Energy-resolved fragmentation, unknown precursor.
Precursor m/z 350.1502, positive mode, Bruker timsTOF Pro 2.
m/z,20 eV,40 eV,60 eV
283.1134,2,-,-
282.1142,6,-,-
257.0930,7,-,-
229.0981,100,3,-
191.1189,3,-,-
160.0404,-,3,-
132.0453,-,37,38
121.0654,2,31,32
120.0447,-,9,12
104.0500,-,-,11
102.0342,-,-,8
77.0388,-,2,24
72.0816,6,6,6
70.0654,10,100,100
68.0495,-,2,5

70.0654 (C4H8N+) becomes the base peak at high energy, while 229.0981 (C13H13N2O2+) holds that role at low energy.
Question: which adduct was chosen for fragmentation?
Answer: [M+H]+
Question: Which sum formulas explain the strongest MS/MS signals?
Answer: 229.0981 C13H13N2O2+, 132.0453 C8H6NO+, 120.0447 C7H6NO+, 104.0500 C7H6N+, 77.0388 C6H5+, 70.0654 C4H8N+
Question: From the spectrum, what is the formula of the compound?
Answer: C20H19N3O3
Question: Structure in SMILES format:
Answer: O=C(Nc1ccccc1)C1CCCN1C(=O)Cc1noc2ccccc12
